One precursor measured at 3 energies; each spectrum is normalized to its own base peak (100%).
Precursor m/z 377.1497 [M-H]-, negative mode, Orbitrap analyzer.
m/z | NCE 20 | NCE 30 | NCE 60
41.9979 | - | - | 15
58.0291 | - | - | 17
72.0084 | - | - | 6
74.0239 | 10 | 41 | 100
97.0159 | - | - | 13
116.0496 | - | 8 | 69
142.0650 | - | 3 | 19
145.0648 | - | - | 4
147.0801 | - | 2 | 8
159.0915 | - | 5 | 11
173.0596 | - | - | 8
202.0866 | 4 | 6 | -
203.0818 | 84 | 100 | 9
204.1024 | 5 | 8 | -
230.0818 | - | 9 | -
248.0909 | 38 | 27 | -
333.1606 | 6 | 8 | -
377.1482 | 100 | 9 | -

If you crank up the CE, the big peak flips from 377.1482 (C22H21N2O4-) to 74.0239 (C2H4NO2-).
Which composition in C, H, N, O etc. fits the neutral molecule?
C22H22N2O4
Into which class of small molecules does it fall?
Carboxylic acids and derivatives
What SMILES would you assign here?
N(C(=O)CCc1ccc2c(c1)CCO2)C(Cc1c[nH]c2ccccc12)C(=O)O
